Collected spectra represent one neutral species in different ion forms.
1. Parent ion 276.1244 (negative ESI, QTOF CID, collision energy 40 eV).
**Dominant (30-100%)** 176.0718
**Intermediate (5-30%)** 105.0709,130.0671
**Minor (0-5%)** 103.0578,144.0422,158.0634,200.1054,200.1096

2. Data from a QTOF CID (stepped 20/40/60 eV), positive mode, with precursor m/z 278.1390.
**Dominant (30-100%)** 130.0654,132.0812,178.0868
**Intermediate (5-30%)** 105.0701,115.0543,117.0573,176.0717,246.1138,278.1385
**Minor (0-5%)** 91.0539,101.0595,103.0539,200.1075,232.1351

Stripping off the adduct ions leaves 277.1317 from 276.1244 as [M-H]-, 277.1317 from 278.1390 as [M+H]+.
Best-fit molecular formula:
C15H19NO4
Annotate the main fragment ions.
from the [M+H]+ precursor, 178.0868 C10H12NO2+, 176.0717 C10H10NO2+, 132.0812 C9H10N+, 130.0654 C9H8N+, 117.0573 C8H7N+
Resolved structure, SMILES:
COC(C)CC(=O)N1Cc2ccccc2CC1C(=O)O
